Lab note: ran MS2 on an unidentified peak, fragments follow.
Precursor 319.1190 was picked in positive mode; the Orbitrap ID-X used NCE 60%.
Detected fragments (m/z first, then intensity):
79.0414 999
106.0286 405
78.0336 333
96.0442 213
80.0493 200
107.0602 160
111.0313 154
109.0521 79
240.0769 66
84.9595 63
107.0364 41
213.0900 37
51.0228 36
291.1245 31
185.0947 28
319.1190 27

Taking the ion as [M+H]+, the neutral mass is 319.1190 - 1.0073 = 318.1117 Da.
Against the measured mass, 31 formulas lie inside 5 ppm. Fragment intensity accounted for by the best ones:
C18H14N4O2 +0.2 ppm, 98%
C9H16FN8O2P -0.2 ppm, 98%
C15H15FN4O3 -3.4 ppm, 97%
Result: C18H14N4O2 (+0.2 ppm, RDBE 14). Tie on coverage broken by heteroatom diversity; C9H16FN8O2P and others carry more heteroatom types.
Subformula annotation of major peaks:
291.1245 C17H15N4O+, loss of carbon monoxide (CO)
240.0769 C13H10N3O2+, loss of C5H5N
107.0602 C6H7N2+, loss of C12H8N2O2
107.0364 C6H5NO+, loss of C12H10N3O
106.0286 C6H4NO+, loss of C12H11N3O
80.0493 C5H6N+, loss of C13H9N3O2
79.0414 C5H5N+, loss of C13H10N3O2
78.0336 C5H4N+, loss of C13H11N3O2
Structural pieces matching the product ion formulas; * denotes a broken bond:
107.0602 *Nc1ccccc1N*
The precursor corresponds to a C18H14N4O2 species with structure O=C(Nc1ccccc1NC(=O)c1ccncc1)c1ccncc1.
